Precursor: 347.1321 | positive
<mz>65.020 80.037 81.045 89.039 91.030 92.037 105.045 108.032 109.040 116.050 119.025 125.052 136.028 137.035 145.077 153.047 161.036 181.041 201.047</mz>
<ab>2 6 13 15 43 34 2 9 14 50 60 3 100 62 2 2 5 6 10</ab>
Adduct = [M+H]+
Formula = C17H16F2N4O2
Smiles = C(c1cccc(C#N)c1)N(C)C(=O)Nc1cccnc1OCC(F)F
Name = 3-[(3-cyanophenyl)methyl]-1-[2-(2,2-difluoroethoxy)pyridin-3-yl]-3-methylurea
Instrument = Bruker timsTOF Pro 2
Collision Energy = 60 eV
Ccs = 174.9
